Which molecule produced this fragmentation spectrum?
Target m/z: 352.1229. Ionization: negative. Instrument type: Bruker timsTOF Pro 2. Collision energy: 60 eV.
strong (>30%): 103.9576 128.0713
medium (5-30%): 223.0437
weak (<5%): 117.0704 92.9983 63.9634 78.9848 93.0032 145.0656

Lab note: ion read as [M-H]-, so M = 352.1229 + 1.0073 = 353.1302 Da.
Taking C17H23NO5S from the 67 candidates at 10 ppm (+1.4 ppm error, RDBE 7).
Assign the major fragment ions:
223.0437 C11H11O3S-, loss of C6H11NO2
128.0713 C6H10NO2-, loss of C11H12O3S
103.9576 C2O3S-, loss of C15H22NO2
Possible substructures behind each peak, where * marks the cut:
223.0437 *C(=O)CS(=O)(=O)CCCc1ccccc1
128.0713 *N1CCCCC1C(=O)O
103.9576 *C(=O)CS(*)(=O)=O
The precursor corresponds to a C17H23NO5S species with structure O=C(O)C1CCCCN1C(=O)CS(=O)(=O)CCCc1ccccc1.
Mirror-image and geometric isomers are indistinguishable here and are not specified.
